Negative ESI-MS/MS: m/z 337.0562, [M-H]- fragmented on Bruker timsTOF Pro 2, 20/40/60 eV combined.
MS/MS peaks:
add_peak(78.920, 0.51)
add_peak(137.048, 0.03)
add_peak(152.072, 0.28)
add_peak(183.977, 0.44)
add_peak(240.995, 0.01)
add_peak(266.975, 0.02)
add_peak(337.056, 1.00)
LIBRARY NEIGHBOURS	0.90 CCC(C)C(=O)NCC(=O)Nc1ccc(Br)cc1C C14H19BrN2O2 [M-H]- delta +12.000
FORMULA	C15H19BrN2O2
FRAGMENTS	183.977 C7H7BrN-, 152.072 C8H10NO2-, 78.920 Br-
SMILES	C=CC(C)(C)C(=O)NCC(=O)Nc1ccc(Br)cc1C
